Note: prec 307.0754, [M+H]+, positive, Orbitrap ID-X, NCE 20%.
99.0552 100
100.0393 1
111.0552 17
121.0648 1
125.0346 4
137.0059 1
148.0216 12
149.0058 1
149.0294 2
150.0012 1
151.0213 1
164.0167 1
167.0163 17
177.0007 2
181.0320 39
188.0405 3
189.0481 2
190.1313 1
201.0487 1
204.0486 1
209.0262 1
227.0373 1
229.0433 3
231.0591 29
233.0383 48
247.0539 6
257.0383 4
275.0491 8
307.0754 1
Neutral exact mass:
306.0674
Formula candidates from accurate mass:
C22H10O2 (+0.1 ppm), C14H20ClFS2 (+0.7 ppm), C14H14N2O4S (+2.3 ppm), C10H13F2N4O3P (-4.0 ppm); 38 CHNOPSFCl formulas within 5 ppm
Determine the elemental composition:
C14H14N2O4S
Q: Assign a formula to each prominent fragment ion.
275.0491 C13H11N2O3S+; 233.0383 C11H9N2O2S+; 231.0591 C12H11N2OS+; 181.0320 C9H9O2S+; 167.0163 C8H7O2S+; 148.0216 C8H6NS+; 111.0552 C5H7N2O+; 99.0552 C4H7N2O+
Output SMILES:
COC(=O)c1ccccc1SCC(=O)Nc1cc(C)on1
